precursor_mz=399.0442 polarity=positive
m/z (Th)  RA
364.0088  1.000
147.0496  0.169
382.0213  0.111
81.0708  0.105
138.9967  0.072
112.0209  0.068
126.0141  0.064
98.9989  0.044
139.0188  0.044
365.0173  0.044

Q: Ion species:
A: [M+NH4]+
Q: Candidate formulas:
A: C13H16ClNO6S2 (-1.0 ppm), C12H11ClF2N3O5P (+2.8 ppm), C14H9ClF5N3S (-5.8 ppm), C22H8ClN3S (-6.2 ppm), C9H11F3NO10P (+8.2 ppm); 168 CHNOPSFCl formulas within 10 ppm
Q: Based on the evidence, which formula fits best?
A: C13H16ClNO6S2
Q: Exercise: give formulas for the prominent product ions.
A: 382.0213 C13H17ClNO6S2+; 364.0088 C13H15ClNO5S2+; 147.0496 C6H11O2S+
Q: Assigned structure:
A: O=C(O)c1ccc(S(=O)(=O)NCC2CCCS(=O)(=O)C2)c(Cl)c1
Q: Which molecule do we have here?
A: 3-chloro-4-{[(1,1-dioxo-1lambda6-thian-3-yl)methyl]sulfamoyl}benzoic acid
Q: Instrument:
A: Bruker timsTOF Pro 2
Q: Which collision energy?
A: 20/40/60 eV combined
Q: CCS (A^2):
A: 189.9
